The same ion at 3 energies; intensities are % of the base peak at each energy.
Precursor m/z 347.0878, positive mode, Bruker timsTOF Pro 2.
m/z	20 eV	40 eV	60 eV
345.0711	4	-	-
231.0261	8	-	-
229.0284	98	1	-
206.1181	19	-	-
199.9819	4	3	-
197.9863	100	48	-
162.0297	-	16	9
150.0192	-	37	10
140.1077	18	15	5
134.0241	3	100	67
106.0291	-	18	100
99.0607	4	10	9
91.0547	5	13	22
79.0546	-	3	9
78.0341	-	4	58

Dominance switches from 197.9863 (C7H4NO4S+) to 106.0291 (C6H4NO+) across the collision energy range.
{"adduct": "[M+H]+", "formula": "C14H16F2N2O4S", "smiles": "O=S(=O)(c1ccc2[nH]c(=O)oc2c1)N(C)C1CCC(F)(F)CC1"}
